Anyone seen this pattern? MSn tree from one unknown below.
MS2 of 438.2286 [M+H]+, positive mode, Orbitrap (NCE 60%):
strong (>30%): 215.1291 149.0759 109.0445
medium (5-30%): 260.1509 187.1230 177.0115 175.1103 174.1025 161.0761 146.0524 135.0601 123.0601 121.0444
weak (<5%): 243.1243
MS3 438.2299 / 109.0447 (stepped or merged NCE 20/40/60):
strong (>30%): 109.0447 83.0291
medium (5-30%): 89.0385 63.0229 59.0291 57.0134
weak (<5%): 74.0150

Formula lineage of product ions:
C24H29FN5O2+, minus C17H23N5O2 gives C7H6F+
1. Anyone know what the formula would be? C24H28FN5O2
2. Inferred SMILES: O=C(Cc1c(C)nn(-c2nc(C)cc(C)n2)c1C)NC1(c2ccc(F)cc2)CCOCC1
